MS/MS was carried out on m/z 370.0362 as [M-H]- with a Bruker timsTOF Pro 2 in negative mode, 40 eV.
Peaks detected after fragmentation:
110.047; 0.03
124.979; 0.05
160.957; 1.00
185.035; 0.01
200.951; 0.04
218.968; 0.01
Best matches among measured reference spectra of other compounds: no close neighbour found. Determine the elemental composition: C15H15Cl2N3O4. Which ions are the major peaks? 200.951 C8H3Cl2O2-, 160.957 C6H3Cl2O-, 124.979 C6H2ClO-. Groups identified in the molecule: amide, benzene ring, morpholine, aryl chloride. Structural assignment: Cc1noc(C2COCCN2C(=O)COc2cc(Cl)ccc2Cl)n1.
